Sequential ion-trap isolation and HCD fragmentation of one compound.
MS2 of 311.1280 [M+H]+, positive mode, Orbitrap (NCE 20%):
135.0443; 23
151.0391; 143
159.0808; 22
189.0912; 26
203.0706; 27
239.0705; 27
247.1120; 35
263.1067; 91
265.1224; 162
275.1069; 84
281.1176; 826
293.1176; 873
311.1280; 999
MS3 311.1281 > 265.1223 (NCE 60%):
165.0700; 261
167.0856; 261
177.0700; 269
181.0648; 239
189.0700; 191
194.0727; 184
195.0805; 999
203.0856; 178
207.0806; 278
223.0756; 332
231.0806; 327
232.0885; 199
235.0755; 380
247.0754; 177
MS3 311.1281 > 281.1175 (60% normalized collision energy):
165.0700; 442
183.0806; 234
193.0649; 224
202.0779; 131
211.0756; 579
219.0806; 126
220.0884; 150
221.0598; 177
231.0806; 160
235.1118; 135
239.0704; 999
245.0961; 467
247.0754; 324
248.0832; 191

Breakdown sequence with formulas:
C19H19O4+ -(CH2O2)-> C18H17O2+
C19H19O4+ -(CH2O)-> C18H17O3+
Formula: C19H18O4
Class: Phenanthrenes and derivatives / Phenanthrols
Smiles: CC1Cc2ccc3c(c2C(O)C1)C(=O)c1cccc(O)c1C3O
